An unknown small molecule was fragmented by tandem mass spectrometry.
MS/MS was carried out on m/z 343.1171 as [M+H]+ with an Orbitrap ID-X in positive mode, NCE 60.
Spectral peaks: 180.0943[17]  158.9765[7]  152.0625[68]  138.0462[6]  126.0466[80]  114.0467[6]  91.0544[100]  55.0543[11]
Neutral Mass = 342.1104
Precursor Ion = C15H15F4N4O+
Fragments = 138.0462 C6H5FN3+; 126.0466 C5H5FN3+; 114.0467 C4H5FN3+; 55.0543 C4H7+
Formula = C15H14F4N4O
Rdbe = 9
Groups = aniline nitrogen; pyridine; pyrrolidine; pyrimidine; trifluoromethyl; aryl fluoride
Smiles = Fc1cnc(N2CCC(COc3cccc(C(F)(F)F)n3)C2)nc1
Name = 5-fluoro-2-[3-({[6-(trifluoromethyl)pyridin-2-yl]oxy}methyl)pyrrolidin-1-yl]pyrimidine
